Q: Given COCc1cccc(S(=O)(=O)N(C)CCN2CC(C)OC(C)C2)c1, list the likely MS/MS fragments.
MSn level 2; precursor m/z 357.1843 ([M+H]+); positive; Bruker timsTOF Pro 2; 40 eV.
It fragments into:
S, over 30%	242.0852 [C11H16NO3S+]	142.1235 [C8H16NO+]	121.0656 [C8H9O+]
M, 5 to 30%	185.0276 [C8H9O3S+]	149.0717	128.1078 [C7H14NO+]	124.1130 [C8H14N+]	114.0923 [C6H12NO+]	91.0550 [C7H7+]	89.0394 [C7H5+]	84.0817 [C5H10N+]
W, up to 5%	357.1848 [C17H29N2O4S+]	139.0759	100.0764 [C5H10NO+]	98.0971 [C6H12N+]	96.0818 [C6H10N+]	85.0892 [C5H11N+]	77.0396 [C6H5+]
